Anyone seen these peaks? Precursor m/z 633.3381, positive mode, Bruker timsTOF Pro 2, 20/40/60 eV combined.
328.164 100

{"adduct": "[2M+Na]+", "formula": "C16H23N3O3"}
